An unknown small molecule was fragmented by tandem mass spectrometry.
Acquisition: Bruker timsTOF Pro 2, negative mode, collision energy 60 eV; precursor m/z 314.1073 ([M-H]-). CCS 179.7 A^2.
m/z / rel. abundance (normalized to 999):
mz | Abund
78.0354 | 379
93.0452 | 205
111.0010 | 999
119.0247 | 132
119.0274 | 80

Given [M-H]-, one obtains M = 314.1073 + 1.0073 = 315.1146 Da.
Mass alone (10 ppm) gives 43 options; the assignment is C17H18ClN3O, error +2.3 ppm, RDBE 10.
Main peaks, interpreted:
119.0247 C6H3N2O-, loss of C11H14ClN
111.0010 C6H4Cl-, loss of C11H13N3O
93.0452 C5H5N2-, loss of C12H12ClNO
78.0354 C5H4N-, loss of C12H13ClN2O
Formula C17H18ClN3O - structure O=C(Nc1ccncc1)N1CCCCC1c1ccc(Cl)cc1.
Because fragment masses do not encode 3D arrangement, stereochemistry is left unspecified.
